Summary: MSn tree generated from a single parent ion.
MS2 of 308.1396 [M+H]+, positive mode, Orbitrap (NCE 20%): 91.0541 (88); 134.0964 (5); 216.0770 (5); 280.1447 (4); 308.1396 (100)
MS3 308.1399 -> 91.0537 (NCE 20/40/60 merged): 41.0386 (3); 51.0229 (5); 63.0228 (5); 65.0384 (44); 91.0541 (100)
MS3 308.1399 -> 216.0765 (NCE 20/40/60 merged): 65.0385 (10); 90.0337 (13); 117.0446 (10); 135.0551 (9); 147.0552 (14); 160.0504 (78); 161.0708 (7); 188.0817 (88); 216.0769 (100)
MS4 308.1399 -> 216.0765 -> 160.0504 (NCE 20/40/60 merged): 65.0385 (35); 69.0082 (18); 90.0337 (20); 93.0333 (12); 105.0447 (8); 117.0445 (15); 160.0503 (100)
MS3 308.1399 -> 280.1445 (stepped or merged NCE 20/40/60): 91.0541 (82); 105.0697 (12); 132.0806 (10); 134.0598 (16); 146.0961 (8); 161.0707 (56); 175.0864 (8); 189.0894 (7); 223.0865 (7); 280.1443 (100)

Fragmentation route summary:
C18H18N3O2+ -(C11H11N3O2)-> C7H7+
C18H18N3O2+ -(C7H8)-> C11H10N3O2+ -(C3H4O)-> C8H6N3O+
C18H18N3O2+ -(CO)-> C17H18N3O+
{"formula": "C18H17N3O2", "smiles": "O=C1CN(c2nc3ccccc3o2)CCN1Cc1ccccc1"}
